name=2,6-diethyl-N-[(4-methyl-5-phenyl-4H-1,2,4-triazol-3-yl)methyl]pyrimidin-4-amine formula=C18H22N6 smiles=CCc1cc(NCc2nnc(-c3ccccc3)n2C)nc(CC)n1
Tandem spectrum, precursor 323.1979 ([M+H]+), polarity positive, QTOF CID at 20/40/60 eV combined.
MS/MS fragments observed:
77.039 3 C6H5+
118.066 23 C8H8N+
149.095 3 C8H11N3+
160.087 19 C9H10N3+
164.119 100 C9H14N3+
172.087 13 C10H10N3+
323.199 77 C18H23N6+
